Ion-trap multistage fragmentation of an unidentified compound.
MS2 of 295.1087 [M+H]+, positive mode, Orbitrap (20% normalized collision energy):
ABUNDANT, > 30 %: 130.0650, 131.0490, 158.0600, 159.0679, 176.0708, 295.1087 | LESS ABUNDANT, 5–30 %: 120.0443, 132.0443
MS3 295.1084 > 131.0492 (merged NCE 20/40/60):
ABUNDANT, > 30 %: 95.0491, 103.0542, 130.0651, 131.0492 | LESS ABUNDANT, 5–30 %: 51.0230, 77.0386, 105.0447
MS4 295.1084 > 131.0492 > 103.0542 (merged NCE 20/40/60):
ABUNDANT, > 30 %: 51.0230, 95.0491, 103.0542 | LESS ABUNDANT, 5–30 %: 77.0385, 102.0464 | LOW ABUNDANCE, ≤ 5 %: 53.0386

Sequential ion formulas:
C17H15N2O3+ -(C8H8N2O2)-> C9H7O+ -(CO)-> C8H7+
FORMULA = C17H14N2O3
CLASS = 1-benzopyrans
SMILES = O=C(Nc1ccccc1)C12CC1C(=NO)c1ccccc1O2
NAME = PHCCC
